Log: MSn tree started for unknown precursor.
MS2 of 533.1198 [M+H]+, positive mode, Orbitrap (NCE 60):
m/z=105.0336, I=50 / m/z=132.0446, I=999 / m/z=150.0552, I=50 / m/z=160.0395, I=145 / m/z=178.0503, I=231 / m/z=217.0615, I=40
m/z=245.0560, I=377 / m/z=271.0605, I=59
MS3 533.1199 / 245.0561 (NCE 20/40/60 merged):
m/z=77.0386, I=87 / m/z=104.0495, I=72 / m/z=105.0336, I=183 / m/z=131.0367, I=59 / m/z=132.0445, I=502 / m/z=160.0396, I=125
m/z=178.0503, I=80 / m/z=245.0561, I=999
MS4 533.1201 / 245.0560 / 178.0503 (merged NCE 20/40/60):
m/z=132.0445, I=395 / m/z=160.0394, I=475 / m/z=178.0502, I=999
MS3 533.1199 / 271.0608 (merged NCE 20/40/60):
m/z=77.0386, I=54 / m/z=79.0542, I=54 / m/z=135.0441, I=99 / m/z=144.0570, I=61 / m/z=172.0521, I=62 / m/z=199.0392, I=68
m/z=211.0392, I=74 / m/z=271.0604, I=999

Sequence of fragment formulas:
C27H21N2O10+, minus C15H12O6 gives C12H9N2O4+, minus C3HNO gives C9H8NO3+
C27H21N2O10+, minus C12H10N2O5 gives C15H11O5+
- Suggest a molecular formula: C27H20N2O10
- To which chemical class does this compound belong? Diphenylethers
- In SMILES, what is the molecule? N12C(=O)C(=O)N(C)C(=O)C1=CC1=COC=CC(OC(=O)c3ccc(OC)c(Oc4cc(C=O)ccc4O)c3)C12
- Which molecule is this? Dethiosecoemestrin
- Taxa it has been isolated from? Aspergillus striatus, Aspergillus foveolatus
